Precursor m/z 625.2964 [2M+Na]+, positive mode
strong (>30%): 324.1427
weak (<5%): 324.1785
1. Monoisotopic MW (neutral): 301.1525
2. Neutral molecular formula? C14H23NO6
3. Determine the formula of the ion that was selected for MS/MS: C28H46N2NaO12+
4. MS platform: Bruker timsTOF Pro 2
5. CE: 20 eV
